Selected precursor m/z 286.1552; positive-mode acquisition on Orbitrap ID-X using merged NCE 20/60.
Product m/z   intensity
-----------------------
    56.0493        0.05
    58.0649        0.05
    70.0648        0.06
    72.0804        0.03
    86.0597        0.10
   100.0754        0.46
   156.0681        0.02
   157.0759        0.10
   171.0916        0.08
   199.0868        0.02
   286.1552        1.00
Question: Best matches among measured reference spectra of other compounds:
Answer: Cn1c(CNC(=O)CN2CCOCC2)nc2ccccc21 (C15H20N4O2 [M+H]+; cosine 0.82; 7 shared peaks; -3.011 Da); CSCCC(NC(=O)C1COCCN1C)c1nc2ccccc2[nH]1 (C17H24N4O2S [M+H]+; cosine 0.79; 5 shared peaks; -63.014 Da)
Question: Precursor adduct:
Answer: [M+H-H2O]+
Question: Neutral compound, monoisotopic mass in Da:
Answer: 303.1583
Question: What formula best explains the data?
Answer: C16H21N3O3
Question: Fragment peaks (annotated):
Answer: 171.0916 C11H11N2+, 157.0759 C10H9N2+, 100.0754 C5H10NO+, 86.0597 C4H8NO+, 70.0648 C4H8N+
Question: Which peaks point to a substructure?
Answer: 100.0754 = methylene-morpholinium
Question: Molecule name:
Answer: 2-[2-(1-hydroxypropyl)-1H-benzimidazol-1-yl]-1-(morpholin-4-yl)ethanone
Question: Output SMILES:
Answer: CCC(O)c1nc2ccccc2n1CC(=O)N1CCOCC1
